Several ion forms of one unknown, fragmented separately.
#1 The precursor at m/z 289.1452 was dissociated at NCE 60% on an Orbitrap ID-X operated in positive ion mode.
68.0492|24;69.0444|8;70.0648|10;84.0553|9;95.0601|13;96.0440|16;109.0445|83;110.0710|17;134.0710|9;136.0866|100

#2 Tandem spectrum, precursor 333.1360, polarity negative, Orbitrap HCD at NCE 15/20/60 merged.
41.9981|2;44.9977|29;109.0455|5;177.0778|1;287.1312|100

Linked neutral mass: 288.1379 from 289.1452 as [M+H]+; 288.1378 from 333.1360 as [M+HCOO]-
1. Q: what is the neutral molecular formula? C15H17FN4O
2. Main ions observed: from the [M+HCOO]- precursor, 287.1312 C15H16FN4O-; 109.0455 C7H6F-
3. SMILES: Cc1nc2n(n1)CC(NC(=O)Cc1ccc(F)cc1)CC2
